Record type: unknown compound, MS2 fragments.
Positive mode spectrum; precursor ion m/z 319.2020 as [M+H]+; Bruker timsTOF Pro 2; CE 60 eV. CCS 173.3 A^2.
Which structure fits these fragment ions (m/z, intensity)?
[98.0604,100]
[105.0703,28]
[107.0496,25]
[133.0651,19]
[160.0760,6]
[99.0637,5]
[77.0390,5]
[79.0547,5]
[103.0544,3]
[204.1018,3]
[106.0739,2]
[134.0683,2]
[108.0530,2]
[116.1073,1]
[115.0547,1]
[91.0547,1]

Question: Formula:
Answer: C18H26N2O3
Question: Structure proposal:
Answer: CC1(C)CN(CCNC(=O)C2COc3ccccc3C2)CCO1
